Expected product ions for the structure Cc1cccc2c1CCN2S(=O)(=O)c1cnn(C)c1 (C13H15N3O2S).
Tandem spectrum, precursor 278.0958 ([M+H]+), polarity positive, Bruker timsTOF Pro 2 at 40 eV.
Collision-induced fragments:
81.047	6
82.054	16	C4H6N2+
83.061	16	C4H7N2+
105.071	6	C8H9+
117.058	28	C8H7N+
118.066	17	C8H8N+
132.082	100	C9H10N+
133.089	90	C9H11N+
147.023	15
